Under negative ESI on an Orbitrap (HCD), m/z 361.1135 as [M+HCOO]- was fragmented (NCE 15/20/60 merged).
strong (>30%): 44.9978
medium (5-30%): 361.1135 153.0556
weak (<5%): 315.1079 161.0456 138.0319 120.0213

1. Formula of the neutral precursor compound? C14H20O8
2. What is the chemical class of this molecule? Carbohydrates and carbohydrate conjugates
3. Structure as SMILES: COc1cc(CO)ccc1OC1OC(CO)C(O)C(O)C1O
4. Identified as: vanilloloside
